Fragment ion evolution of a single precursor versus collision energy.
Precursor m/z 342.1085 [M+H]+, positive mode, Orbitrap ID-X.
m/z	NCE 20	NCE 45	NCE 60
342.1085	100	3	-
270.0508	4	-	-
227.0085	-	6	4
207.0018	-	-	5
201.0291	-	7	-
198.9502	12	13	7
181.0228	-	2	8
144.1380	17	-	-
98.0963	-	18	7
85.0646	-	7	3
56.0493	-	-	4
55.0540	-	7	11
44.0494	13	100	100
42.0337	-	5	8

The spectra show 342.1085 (C15H18F2N3O2S+) as the strongest signal at low energy, with 44.0494 (C2H6N+) taking its place at high energy.
fragments: 98.0963 C6H12N+, 55.0540 C4H7+, 44.0494 C2H6N+
formula: C15H17F2N3O2S
smiles: CN(CC1(C)COC1)C(=O)Nc1cccc2nc(C(F)F)sc12
